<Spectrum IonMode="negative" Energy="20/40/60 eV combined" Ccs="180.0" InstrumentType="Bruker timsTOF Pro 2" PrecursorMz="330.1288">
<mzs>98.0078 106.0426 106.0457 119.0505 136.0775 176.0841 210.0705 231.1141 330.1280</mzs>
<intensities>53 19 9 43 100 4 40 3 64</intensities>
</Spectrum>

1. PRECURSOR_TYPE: [M-H]-
2. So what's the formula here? C17H21N3O2S
3. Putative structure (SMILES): c1(CCNC(=O)NC(c2nc(C)cs2)C2CC2)ccc(O)cc1
